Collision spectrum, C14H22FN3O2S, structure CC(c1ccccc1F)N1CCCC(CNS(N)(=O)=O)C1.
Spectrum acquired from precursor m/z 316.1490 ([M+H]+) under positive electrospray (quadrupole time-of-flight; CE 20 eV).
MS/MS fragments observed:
m/z,相対強度,帰属
316.149,1.000,C14H23FN3O2S+
299.124,0.022,C14H20FN2O2S+
237.177,0.029,C14H22FN2+
194.097,0.457,
177.070,0.207,
123.061,0.589,C8H8F+
115.124,0.452,C6H15N2+
103.055,0.031,
Collision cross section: 168.8
